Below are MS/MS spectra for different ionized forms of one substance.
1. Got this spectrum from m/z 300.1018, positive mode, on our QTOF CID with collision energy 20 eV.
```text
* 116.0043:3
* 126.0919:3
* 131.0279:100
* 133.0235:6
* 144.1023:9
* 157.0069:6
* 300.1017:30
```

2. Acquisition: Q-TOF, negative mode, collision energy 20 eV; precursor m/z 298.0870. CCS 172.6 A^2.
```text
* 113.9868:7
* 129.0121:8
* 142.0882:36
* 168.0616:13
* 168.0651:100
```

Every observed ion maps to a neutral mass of 299.0945 from 300.1018 as [M+H]+, 299.0943 from 298.0870 as [M-H]-.
Formula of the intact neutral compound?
C12H17N3O4S
Write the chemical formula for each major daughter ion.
from the [M+H]+ precursor, 157.0069 C5H5N2O2S+, 144.1023 C7H14NO2+, 131.0279 C4H7N2OS+, 126.0919 C7H12NO+, 116.0043 C3H4N2OS+
Propose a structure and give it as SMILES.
O=C(Nc1ncc(OC)s1)NC1CCC(C(=O)O)CC1
